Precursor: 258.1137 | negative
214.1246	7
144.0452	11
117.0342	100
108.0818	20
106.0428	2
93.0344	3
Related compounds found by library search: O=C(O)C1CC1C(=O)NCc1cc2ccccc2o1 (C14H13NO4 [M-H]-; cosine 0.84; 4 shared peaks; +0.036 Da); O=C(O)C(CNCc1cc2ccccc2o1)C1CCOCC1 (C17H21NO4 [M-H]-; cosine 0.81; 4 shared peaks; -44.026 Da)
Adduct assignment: [M-H]-
Which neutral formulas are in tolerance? C6H19FN5O3P (+0.1 ppm), C15H17NO3 (+0.5 ppm), C9H18N5O2P (+4.5 ppm), C9H19F2NO5 (-8.3 ppm); 14 CHNOPSFCl formulas within 10 ppm
Identify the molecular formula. C15H17NO3
Observed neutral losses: CO2 (carbon dioxide) to 214.1246
Report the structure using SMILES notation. O=C(O)C1CCCN(Cc2cc3ccccc3o2)C1
MS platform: Bruker timsTOF Pro 2
CE: 40 eV
CCS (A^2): 168.8
